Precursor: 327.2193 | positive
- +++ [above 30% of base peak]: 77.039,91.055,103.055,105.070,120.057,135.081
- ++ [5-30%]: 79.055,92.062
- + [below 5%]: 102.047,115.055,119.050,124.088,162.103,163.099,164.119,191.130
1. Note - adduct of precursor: [M+H]+
2. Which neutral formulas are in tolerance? C18H31ClN2O (-1.4 ppm), C19H26N4O (+4.2 ppm), C16H32F2O2S (+8.9 ppm), C13H31FN4O2S (-9.7 ppm); 19 CHNOPSFCl formulas within 10 ppm
3. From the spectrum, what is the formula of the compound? C19H26N4O
4. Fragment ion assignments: 135.081 C9H11O+; 120.057 C6H6N3+; 105.070 C8H9+; 103.055 C8H7+; 92.062 C7H8+; 91.055 C7H7+; 79.055 C6H7+; 77.039 C6H5+
5. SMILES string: COc1cc(CN2CCCC(c3n[nH]c(C4CC4)n3)C2)ccc1C
6. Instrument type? Bruker timsTOF Pro 2
7. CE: 60 eV
